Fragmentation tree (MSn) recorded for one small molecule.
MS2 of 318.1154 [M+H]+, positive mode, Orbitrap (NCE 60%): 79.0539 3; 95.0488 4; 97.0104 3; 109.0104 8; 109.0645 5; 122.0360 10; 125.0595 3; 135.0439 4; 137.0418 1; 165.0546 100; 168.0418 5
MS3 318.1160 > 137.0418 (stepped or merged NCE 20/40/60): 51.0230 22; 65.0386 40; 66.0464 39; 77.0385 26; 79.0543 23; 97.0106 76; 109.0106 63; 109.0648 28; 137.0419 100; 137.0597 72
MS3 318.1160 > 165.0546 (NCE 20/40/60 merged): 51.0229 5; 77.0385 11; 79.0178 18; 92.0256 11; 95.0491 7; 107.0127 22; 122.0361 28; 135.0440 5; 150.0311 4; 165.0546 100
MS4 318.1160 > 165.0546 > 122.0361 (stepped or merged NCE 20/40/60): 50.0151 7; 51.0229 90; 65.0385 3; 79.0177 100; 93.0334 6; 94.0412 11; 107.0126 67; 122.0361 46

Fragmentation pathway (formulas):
C17H20NO3S+ -(C9H11NO3)-> C8H9S+
C17H20NO3S+ -(C8H11NS)-> C9H9O3+ -(C2H3O)-> C7H6O2+
1. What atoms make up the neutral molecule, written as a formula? C17H19NO3S
2. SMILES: COc1ccc(C(=O)NCC2(c3ccsc3)CC2)c(OC)c1
